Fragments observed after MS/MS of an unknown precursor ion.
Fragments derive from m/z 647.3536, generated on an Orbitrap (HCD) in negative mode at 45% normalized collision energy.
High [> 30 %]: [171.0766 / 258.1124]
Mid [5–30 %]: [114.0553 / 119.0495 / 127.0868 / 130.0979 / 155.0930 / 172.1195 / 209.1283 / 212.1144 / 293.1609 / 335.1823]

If [M-H]- is correct, the neutral compound is 647.3536 + 1.0073 = 648.3609 Da.
Note: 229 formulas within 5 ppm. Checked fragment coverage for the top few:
C33H47F3N6O4 -0.3 ppm, 100%
C27H49FN8O9 +0.3 ppm, 100%
C30H48N8O8 +2.1 ppm, 100%
Tied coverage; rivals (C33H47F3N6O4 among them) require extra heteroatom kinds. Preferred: C30H48N8O8, +2.1 ppm, RDBE 11.
What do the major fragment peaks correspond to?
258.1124 C15H16NO3-, loss of C15H31N7O5
172.1195 C6H14N5O-, loss of C24H33N3O7
Parts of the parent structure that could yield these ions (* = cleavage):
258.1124 *C(=O)C(CC(C)C)NC(=O)C(*)Cc1ccc(O)cc1
172.1195 *NC(=O)C(N)CCCN=C(N)N
Conclusion: proctolin, C30H48N8O8, O=C(C(CC(C)C)NC(=O)C(Cc1ccc(O)cc1)NC(=O)C(N)CCCN=C(N)N)N1CCCC1C(=O)NC(C(=O)O)C(C)O.
Spatial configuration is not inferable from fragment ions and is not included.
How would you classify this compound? Organic Polymers / Polypeptides
